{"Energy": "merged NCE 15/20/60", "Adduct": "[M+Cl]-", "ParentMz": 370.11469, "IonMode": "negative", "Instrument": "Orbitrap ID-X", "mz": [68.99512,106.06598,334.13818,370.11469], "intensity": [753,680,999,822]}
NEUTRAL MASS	335.1457
FORMULA	C14H20F3N3O3
FRAGMENTS	334.13818 C14H19F3N3O3-, 106.06598 C7H8N-, 68.99512 CF3-
SMILES	Cc1noc(C(F)(F)F)c1C(=O)NCC(C)(C)N1CCOCC1
